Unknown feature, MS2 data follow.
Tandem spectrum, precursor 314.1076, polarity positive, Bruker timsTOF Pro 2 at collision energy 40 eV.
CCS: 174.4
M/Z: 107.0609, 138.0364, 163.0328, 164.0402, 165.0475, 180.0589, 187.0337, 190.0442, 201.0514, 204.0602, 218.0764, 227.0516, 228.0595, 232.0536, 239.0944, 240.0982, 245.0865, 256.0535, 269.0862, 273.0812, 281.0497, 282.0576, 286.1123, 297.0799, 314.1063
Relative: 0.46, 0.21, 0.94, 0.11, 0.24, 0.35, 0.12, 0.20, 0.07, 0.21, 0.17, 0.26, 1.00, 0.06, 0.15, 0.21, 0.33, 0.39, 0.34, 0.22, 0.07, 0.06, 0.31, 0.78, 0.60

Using [M+H]+, the arithmetic 314.1076 - 1.0073 gives 313.1003 Da for M.
Considering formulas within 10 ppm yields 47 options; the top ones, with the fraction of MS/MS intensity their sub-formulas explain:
C9H14F3N5O4 +1.7 ppm, 98%
C15H15N5OS +1.9 ppm, 99%
C13H17FN3O3P +3.7 ppm, 97%
C12H13F2N5O3 +5.4 ppm, 94%
C7H14ClF2N9O +8.1 ppm, 94%
Formula C15H15N5OS matches the most product ion signal (+1.9 ppm, 11 rings plus double bonds).
How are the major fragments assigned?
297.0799 C15H13N4OS+, loss of ammonia (H3N)
286.1123 C14H16N5S+, loss of carbon monoxide (CO)
204.0602 C10H10N3S+, loss of C5H6N2O
180.0589 C8H10N3S+, loss of C7H6N2O
165.0475 C8H9N2S+, loss of C7H7N3O
163.0328 C8H7N2S+, loss of C7H9N3O
107.0609 C6H7N2+, loss of C9H9N3OS
The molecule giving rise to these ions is n1c(C)nc2scc(C)c2c1N1Cc2nc(C)nc(O)c2C1 (C15H15N5OS).
